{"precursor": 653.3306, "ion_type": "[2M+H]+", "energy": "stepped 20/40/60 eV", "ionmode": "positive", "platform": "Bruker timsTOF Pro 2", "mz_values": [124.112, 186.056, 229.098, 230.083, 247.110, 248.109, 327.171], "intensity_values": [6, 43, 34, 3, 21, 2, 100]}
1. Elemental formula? C19H22N2O3
2. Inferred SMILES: Cc1nc(C(=O)N2CCOC3(CCCC3)C2)c(-c2ccccc2)o1
